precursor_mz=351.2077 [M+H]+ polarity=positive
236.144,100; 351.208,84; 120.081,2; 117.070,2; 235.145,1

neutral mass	350.1994
candidate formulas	C21H31ClO2 (-2.4 ppm), C22H26N2O2 (+2.8 ppm), C14H31ClN6S (-4.3 ppm), C19H27F5 (-8.2 ppm); 32 CHNOPSFCl formulas within 10 ppm
formula	C22H26N2O2
fragments	236.144 C17H18N+
diagnostic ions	120.081 = phenylalanine immonium
name	2-[(2,3-dihydro-1H-inden-2-yl)amino]-1-(morpholin-4-yl)-3-phenylpropan-1-one
smiles	O=C(C(Cc1ccccc1)NC1Cc2ccccc2C1)N1CCOCC1
instrument	Bruker timsTOF Pro 2
collision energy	20 eV
ccs	182.8
